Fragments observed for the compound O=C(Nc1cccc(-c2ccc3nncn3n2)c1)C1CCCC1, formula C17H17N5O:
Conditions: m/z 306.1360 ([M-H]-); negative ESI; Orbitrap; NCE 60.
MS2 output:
[119.0362,100] C5H3N4-; [210.0786,25] C11H8N5-; [208.0518,9]; [306.1368,7] C17H16N5O-; [92.0252,6]; [213.1033,6]; [181.0646,6]; [209.0707,5] C11H7N5-; [183.0676,4]; [236.0580,3] C12H6N5O-; [117.0457,3]
